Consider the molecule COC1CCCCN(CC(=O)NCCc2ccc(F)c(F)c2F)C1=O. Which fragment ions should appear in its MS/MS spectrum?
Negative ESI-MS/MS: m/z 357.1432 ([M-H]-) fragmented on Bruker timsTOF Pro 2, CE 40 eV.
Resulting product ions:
mass	Relative
127.0366	0.04
134.0398	0.03
145.0275	0.35
152.0318	0.31
154.0471	1.00
162.0364	0.29
CCS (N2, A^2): 181.4
